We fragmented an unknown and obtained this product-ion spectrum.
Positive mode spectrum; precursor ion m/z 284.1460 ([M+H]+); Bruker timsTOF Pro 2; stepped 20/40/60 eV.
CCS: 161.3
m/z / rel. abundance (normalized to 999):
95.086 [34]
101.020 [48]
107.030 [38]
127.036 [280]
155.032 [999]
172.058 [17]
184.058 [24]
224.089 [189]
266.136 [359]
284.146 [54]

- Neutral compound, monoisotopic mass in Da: 283.1384
- Ion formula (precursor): C15H20F2NO2+
- Fragment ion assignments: 266.136 C15H18F2NO+, 224.089 C12H12F2NO+, 155.032 C8H5F2O+, 127.036 C7H5F2+, 95.086 C7H11+
- Ion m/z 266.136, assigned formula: C15H18F2NO+
- Name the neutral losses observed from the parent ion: H2O (water) to 266.136
- Elemental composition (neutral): C15H19F2NO2
- Determine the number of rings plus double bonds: 6
- Please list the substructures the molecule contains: amide, alcohol, benzene ring, pyrrolidine, aryl fluoride
- Give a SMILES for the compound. Cc1cc(F)c(C(=O)N2CCCC2CC(C)O)cc1F
